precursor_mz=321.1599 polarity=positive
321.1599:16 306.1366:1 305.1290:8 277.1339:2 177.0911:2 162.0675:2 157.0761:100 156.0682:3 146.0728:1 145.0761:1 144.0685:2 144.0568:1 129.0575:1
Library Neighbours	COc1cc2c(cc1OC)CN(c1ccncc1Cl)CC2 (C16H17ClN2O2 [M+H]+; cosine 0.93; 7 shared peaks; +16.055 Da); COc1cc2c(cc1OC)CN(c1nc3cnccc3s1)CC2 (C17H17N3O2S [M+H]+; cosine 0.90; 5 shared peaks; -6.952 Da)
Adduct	[M+H]+
Candidate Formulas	C20H20N2O2 (+0.5 ppm), C13H25F4O2P (-0.6 ppm), C14H25ClF4O (-1.2 ppm); 18 CHNOPSFCl formulas within 5 ppm
Formula	C20H20N2O2
Smiles	COc1cc2c(cc1OC)CN(c1ccnc3ccccc13)CC2
Instrument	Orbitrap ID-X
Collision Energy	NCE 45
